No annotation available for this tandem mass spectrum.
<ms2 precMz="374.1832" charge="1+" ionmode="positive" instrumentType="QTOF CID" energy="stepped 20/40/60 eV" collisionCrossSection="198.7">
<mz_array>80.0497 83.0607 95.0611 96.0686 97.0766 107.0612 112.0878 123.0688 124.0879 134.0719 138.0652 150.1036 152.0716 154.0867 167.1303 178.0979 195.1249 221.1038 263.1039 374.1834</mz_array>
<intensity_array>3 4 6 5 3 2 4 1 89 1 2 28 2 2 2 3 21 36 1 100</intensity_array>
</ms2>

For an [M+H]+ ion, the uncharged species has mass 374.1832 - 1.0073 = 373.1759 Da.
Entry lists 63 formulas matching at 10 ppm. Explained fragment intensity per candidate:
C15H24FN5O5 -0.6 ppm, 100%
C16H28N3O5P -2.0 ppm, 100%
C17H28ClN3O4 -2.4 ppm, 100%
C18H23N5O4 +2.5 ppm, 100%
C12H24N9O3P +5.2 ppm, 100%
Result: C18H23N5O4 (+2.5 ppm, RDBE 10). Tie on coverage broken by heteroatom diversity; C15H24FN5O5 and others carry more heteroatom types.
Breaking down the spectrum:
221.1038 C10H13N4O2+, loss of C8H11NO2
195.1249 C9H15N4O+, loss of C9H9NO3
150.1036 C8H12N3+, loss of C10H12N2O4
124.0879 C6H10N3+, loss of C12H14N2O4
96.0686 C5H8N2+, loss of C13H16N3O4
95.0611 C5H7N2+, loss of C13H17N3O4
83.0607 C4H7N2+, loss of C14H17N3O4
Fragment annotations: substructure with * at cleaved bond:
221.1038 *C(=O)NC1CCN(c2cc(C)nn2C)C1=O
195.1249 *NC1CCN(c2cc(C)nn2C)C1=O
124.0879 *CN(*)c1cc(C)nn1C
96.0686 *c1cc(C)nn1C
Match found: C18H23N5O4 / COc1ccc(NC(=O)NC2CCN(c3cc(C)nn3C)C2=O)cc1OC
Remember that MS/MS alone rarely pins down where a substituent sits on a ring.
